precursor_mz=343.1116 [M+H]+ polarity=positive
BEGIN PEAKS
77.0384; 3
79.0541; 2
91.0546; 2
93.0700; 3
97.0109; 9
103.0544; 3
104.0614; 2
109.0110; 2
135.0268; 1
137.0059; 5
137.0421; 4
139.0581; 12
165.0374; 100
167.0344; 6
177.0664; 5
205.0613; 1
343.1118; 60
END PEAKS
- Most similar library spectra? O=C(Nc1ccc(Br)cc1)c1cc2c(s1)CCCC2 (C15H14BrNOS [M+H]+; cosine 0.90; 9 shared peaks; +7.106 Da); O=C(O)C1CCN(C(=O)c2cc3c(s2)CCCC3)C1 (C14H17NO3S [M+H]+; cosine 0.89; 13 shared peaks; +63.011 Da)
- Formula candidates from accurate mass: C8H14ClF3N10 (-0.1 ppm), C18H18N2O3S (+1.5 ppm), C15H16F6O2 (-3.3 ppm), C14H22F3O2PS (+3.8 ppm), C10H16F6N2O4 (+8.5 ppm); 89 CHNOPSFCl formulas within 10 ppm
- Identify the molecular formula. C18H18N2O3S
- Fragment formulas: 165.0374 C9H9OS+, 139.0581 C8H11S+, 97.0109 C5H5S+
- Candidate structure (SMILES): c1cc2c(cc1NC(=O)c1cc3c(s1)CCCC3)NC(=O)C(C)O2
- Which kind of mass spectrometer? Bruker timsTOF Pro 2
- CE: 20/40/60 eV combined
- Collision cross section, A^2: 187.4
